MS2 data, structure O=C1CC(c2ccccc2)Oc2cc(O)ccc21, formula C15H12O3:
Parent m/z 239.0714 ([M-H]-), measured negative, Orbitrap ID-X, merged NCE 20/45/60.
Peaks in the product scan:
Major [> 30 %]: 91.0183 [C6H3O-] 197.0600 [C13H9O2-] 239.0706 [C15H11O3-] | Moderate [5–30 %]: 135.0081 [C7H3O3-] | Minor [≤ 5 %]: 41.0028 [C2HO-] 148.0159 [C8H4O3-] 169.0652 [C12H9O-]
